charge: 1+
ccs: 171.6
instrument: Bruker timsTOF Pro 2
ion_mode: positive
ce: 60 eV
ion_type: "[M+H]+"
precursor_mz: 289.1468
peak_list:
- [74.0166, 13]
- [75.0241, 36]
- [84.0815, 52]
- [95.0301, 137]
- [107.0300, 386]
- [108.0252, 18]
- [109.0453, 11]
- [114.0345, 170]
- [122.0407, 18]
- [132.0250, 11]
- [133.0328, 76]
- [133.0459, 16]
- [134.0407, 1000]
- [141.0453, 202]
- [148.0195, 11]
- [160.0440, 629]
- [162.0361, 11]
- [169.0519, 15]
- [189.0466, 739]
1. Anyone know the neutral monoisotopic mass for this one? 288.1386
2. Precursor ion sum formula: C15H18FN4O+
3. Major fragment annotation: 189.0466 C10H6FN2O+; 160.0440 C9H5FN2+; 95.0301 C6H4F+; 84.0815 C5H10N+
4. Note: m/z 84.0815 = C5H10N+
5. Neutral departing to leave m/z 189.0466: C5H12N2
6. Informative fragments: 84.0815 = tetrahydropyridinium (piperidine type)
7. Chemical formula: C15H17FN4O
8. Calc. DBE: 9
9. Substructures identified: amide, primary amine, benzene ring, piperidine, pyrazole, aryl fluoride
10. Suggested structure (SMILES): NC1CCCN(C(=O)c2ccn(-c3cccc(F)c3)n2)C1
11. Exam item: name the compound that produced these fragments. 1-[1-(3-fluorophenyl)-1H-pyrazole-3-carbonyl]piperidin-3-amine
